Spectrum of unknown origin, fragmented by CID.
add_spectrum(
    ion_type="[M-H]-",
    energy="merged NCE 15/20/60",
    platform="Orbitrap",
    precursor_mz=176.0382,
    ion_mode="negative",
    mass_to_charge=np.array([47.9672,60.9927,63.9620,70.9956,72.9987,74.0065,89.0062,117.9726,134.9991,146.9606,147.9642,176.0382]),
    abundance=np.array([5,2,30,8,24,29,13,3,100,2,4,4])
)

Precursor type [M-H]-; M(neutral) = 176.0382 + 1.0073 = 177.0455 Da.
Of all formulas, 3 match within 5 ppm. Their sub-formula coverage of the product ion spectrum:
C7H4FN5 +2.3 ppm, 0%
C6H11NO3S -2.8 ppm, 97%
C4H5F2N5O -4.2 ppm, 0%
With C6H11NO3S, the peak at m/z 134.9991 becomes C3H5NO3S-; with C7H4FN5 it stays unassigned.
C6H11NO3S (-2.8 ppm, RDBE 2) gives the best fit to the product ions.
Taking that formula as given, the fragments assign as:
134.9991 C3H5NO3S-, loss of C3H5
117.9726 C3H2O3S-, loss of C3H8N
89.0062 C3H5OS-, loss of C3H5NO2
74.0065 C2H4NS-, loss of C4H6O3
72.9987 C2H3NS-, loss of C4H7O3
70.9956 C3H3S-, loss of C3H7NO3
47.9672 OS-, loss of C6H10NO2
Interpreted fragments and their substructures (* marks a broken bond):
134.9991 *[S+]([O-])CC(N)C(=O)O
117.9726 *C(C[S+](*)[O-])C(=O)O
89.0062 *[S+]([O-])CC=C
70.9956 *[S+](*)CC=C
Pretty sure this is Alliin, C6H11NO3S, SMILES C=CC[S+]([O-])CC(N)C(=O)O.
Stereoisomers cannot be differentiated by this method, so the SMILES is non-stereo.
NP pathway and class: Amino acids and Peptides / Small peptides / Aminoacids
Typical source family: Amaryllidaceae
